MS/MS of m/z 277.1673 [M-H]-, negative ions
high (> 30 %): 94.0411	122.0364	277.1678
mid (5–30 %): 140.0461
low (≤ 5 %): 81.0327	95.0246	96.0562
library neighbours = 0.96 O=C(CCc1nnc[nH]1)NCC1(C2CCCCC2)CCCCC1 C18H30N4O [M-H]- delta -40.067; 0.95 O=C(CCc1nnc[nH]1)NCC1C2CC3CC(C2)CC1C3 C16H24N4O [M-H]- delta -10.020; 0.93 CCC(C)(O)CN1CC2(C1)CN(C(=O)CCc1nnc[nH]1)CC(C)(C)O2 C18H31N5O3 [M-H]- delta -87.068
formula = C14H22N4O2
precursor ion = C14H21N4O2-
fragments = 122.0364 C5H4N3O-, 94.0411 C4H4N3-, 81.0327 C5H5O-
rdbe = 6
groups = amide; morpholine
smiles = CC1(C)CN(C(=O)CCc2nnc[nH]2)C2CCCC2O1
instrument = Bruker timsTOF Pro 2
collision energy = 20/40/60 eV combined
ccs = 165.9
